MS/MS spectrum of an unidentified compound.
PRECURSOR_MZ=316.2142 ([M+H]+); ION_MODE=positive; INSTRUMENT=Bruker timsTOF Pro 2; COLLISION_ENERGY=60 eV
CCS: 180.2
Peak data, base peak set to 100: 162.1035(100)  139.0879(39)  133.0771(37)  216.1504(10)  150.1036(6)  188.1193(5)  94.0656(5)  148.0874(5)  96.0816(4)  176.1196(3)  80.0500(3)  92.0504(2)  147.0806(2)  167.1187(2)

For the [M+H]+ case the neutral comes to 316.2142 - 1.0073 = 315.2069 Da.
We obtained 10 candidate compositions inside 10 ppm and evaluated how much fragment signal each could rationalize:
C14H26FN5O2 -0.4 ppm, 97%
C15H30N3O2P -2.0 ppm, 97%
C16H30ClN3O -2.6 ppm, 47%
C17H25N5O +3.2 ppm, 100%
C14H29N5OS -7.5 ppm, 29%
C17H25N5O is favoured by the fragmentation data (+3.2 ppm; RDBE 8).
Fragment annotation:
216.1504 C13H18N3+, loss of C4H8N2O
188.1193 C11H14N3+, loss of C6H12N2O
162.1035 C9H12N3+, loss of C8H14N2O
150.1036 C8H12N3+, loss of C9H14N2O
139.0879 C7H11N2O+, loss of C10H15N3
133.0771 C8H9N2+, loss of C9H17N3O
94.0656 C6H8N+, loss of C11H18N4O
Suggested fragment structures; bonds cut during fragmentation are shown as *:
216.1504 *C1CCN(c2cc(C)nc(C3CC3)n2)CC1
150.1036 *N(*)c1cc(C)nc(C2CC2)n1
133.0771 *c1cc(C)nc(C2CC2)n1
The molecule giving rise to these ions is Cc1cc(N2CCC(N3CCCNC3=O)CC2)nc(C2CC2)n1 (C17H25N5O).
